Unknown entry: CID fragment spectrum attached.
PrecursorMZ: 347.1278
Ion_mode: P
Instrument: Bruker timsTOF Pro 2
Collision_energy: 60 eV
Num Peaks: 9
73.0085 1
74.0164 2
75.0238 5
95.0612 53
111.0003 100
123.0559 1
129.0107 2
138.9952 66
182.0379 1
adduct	[M+H]+
neutral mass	346.1197
fragments	138.9952 C7H4ClO+; 111.0003 C6H4Cl+; 95.0612 C5H7N2+
formula	C17H19ClN4O2
rdbe	10
groups	amide, benzene ring, piperazine, pyrazole, aryl chloride
name	1-[4-(3-chlorobenzoyl)piperazin-1-yl]-2-(1-methyl-1H-pyrazol-4-yl)ethan-1-one
smiles	Cn1cc(CC(=O)N2CCN(C(=O)c3cccc(Cl)c3)CC2)cn1
